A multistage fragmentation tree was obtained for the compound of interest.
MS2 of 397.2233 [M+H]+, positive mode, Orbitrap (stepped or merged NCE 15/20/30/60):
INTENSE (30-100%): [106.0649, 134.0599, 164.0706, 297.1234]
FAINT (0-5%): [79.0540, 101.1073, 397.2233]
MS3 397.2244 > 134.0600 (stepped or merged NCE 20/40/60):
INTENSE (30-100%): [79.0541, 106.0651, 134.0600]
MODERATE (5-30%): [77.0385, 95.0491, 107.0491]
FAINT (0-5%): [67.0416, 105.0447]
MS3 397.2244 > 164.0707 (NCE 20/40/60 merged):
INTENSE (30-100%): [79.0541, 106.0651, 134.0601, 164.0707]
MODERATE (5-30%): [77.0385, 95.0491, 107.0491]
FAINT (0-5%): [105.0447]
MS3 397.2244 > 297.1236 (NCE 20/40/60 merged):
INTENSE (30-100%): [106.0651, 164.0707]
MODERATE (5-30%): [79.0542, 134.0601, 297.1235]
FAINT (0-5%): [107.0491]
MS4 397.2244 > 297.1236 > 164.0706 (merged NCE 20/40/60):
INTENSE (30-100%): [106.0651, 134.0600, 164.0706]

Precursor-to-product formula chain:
C22H29N4O3+ -(C14H21N3O2)-> C8H8NO+
C22H29N4O3+ -(C13H19N3O)-> C9H10NO2+
C22H29N4O3+ -(C5H12N2)-> C17H17N2O3+ -(C8H7NO)-> C9H10NO2+
Which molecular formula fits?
C22H28N4O3
What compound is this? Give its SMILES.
Cc1ccc(NC(=O)NCC(c2ccc3c(c2)OCO3)N2CCN(C)CC2)cc1
